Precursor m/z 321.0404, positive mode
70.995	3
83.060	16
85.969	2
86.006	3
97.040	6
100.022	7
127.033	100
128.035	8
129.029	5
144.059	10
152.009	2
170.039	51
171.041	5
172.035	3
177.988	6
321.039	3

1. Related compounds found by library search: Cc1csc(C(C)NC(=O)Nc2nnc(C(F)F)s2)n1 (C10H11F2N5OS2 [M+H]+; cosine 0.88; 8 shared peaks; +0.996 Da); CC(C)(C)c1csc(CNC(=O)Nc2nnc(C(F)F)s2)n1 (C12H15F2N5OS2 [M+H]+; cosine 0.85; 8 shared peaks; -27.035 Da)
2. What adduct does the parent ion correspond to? [M+H]+
3. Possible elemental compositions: C10H16Cl2F2N2OS (+0.9 ppm), C9H10F2N6OS2 (+1.8 ppm), C10H9F5O6 (+3.7 ppm); 94 CHNOPSFCl formulas within 10 ppm
4. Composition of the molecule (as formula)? C9H10F2N6OS2
5. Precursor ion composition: C9H11F2N6OS2+
6. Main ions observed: 170.039 C6H8N3OS+, 144.059 C5H10N3S+, 127.033 C5H7N2S+
7. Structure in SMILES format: c1(C(F)F)nnc(NC(=O)NCc2csc(NC)n2)s1
8. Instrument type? Bruker timsTOF Pro 2
9. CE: stepped 20/40/60 eV
10. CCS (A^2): 168.3
